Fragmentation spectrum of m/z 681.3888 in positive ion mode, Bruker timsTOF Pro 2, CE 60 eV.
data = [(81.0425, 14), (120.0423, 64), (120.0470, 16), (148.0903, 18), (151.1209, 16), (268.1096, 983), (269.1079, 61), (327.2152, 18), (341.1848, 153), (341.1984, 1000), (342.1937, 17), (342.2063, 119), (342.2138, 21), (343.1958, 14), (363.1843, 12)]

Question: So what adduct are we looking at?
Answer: [2M+H]+
Question: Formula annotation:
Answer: C19H24N4O2
Question: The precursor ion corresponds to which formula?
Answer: C38H49N8O4+
Question: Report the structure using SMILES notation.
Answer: CCC(C)NC(=O)c1ccc(NC(=O)C2CCn3cncc3C2)cc1
